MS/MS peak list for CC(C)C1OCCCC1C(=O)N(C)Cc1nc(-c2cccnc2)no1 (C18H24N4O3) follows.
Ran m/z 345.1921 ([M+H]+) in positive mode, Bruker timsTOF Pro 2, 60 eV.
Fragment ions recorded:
#,Product m/z,rel. int.
1,65.0392,3
2,67.0549,21
3,69.0699,3
4,71.0497,9
5,77.0391,4
6,78.0343,39
7,79.0548,15
8,81.0703,24
9,91.0547,8
10,105.0452,100
11,107.0861,4
12,109.1018,19
13,120.0560,10
14,121.0401,12
15,146.0355,26
16,148.0508,20
